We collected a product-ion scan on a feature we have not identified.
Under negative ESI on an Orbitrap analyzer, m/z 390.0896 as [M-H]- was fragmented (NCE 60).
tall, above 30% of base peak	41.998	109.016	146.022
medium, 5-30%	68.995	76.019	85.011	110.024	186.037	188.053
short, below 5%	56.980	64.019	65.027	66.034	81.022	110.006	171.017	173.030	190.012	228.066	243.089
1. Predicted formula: C19H16F3N3OS
2. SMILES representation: Cc1sc(CCNC(=O)c2ccc(C(F)(F)F)nc2)nc1-c1ccccc1
